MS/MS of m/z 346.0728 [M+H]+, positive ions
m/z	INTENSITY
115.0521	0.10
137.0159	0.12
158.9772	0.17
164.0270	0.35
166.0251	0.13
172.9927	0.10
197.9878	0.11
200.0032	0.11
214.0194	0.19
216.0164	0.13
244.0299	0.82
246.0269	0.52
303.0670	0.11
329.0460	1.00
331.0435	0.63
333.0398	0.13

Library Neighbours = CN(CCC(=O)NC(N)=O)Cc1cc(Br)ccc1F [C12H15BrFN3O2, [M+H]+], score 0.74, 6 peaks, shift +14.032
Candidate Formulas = C11H18Cl2FN3O4 (-0.9 ppm), C17H12FNO6 (+1.9 ppm), C14H17Cl2N3O3 (+2.4 ppm), C12H14Cl2FN7 (-4.8 ppm); 98 CHNOPSFCl formulas within 10 ppm
Formula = C14H17Cl2N3O3
Fragments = 329.0460 C14H15Cl2N2O3+, 244.0299 C11H12Cl2NO+, 214.0194 C10H10Cl2N+, 164.0270 C9H7ClN+, 158.9772 C7H5Cl2+
Neutral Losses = H3N (ammonia) to 329.0460
Smiles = NC(=O)NC(=O)CCN1CCOC(c2ccc(Cl)c(Cl)c2)C1
Instrument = Bruker timsTOF Pro 2
Collision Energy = 20/40/60 eV combined
Ccs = 184.2
